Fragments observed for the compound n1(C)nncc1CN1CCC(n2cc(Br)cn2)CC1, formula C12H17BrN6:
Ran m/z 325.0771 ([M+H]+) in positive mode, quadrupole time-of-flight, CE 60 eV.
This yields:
> 30 % | 96.0814 [C6H10N+], 146.9558 [C3H4BrN2+], 158.9552 [C4H4BrN2+], 198.9870 [C7H8BrN2+]
5–30 % | 68.0506 [C4H6N+], 80.0506 [C5H6N+], 94.0658 [C6H8N+], 96.0564 [C4H6N3+]
CCS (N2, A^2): 169.1
